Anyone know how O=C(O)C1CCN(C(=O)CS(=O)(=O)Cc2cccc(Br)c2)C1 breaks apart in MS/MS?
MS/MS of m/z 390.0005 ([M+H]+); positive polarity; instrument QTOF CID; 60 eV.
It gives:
[70.066 <0.03>[C4H8N+] 89.039 <0.17>[C7H5+] 90.047 <0.33>[C7H6+] 98.061 <0.04>[C5H8NO+] 104.063 <0.03> 168.965 <1.00>[C7H6Br+] 182.982 <0.03>]
Ion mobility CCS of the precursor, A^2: 170.3
